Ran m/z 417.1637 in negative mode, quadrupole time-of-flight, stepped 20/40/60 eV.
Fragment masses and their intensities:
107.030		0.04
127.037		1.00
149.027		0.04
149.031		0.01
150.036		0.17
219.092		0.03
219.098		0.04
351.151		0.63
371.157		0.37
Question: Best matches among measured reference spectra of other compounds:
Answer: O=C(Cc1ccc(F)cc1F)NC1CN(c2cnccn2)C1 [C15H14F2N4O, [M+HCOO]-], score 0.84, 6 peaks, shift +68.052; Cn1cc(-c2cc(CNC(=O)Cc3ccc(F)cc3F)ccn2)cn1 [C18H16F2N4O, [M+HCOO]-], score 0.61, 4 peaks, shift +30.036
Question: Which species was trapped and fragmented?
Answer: [M+HCOO]-
Question: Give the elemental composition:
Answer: C21H22F2N2O2
Question: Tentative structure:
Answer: O=C(Cc1cccc(F)c1F)NC1CCN(C(=O)CCc2ccccc2)C1
